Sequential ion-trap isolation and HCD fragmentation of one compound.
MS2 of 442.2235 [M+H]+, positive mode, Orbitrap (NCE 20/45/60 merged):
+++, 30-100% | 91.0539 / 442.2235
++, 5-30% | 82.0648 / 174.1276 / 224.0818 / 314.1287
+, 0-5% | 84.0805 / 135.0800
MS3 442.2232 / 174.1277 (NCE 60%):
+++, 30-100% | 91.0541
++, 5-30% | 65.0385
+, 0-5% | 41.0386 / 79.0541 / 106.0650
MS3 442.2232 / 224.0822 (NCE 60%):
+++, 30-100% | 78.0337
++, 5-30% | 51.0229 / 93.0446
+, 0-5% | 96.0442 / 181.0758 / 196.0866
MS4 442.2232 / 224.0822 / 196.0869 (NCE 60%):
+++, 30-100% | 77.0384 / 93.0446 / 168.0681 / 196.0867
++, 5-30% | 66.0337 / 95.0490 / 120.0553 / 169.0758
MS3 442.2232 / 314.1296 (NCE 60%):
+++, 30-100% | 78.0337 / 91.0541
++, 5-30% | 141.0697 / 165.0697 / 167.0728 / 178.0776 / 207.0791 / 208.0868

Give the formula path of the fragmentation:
C26H28N5O2+, minus C14H12N4O2 gives C12H16N+
C26H28N5O2+, minus C13H18N2O gives C13H10N3O+, minus CO gives C12H10N3+
formula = C26H27N5O2
smiles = C1(NC(=O)Cn2c(=O)n(-c3ccccc3)c3ncccc32)CCN(Cc2ccccc2)CC1
name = N-(1-BENZYLPIPERIDIN-4-YL)-2-{2-OXO-3-PHENYL-1H,2H,3H-IMIDAZO[4,5-B]PYRIDIN-1-YL}ACETAMIDE
